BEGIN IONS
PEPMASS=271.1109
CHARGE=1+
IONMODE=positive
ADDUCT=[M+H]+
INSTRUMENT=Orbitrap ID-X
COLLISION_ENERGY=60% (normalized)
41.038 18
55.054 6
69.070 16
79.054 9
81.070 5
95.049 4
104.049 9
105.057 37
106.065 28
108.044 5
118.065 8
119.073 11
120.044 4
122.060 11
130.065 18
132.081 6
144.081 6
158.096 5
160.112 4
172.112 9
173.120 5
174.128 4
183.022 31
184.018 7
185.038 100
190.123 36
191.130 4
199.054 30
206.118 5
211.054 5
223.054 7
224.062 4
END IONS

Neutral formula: C12H18N2O3S
Output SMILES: NS(=O)(=O)c1ccc(N2CCC(CO)CC2)cc1
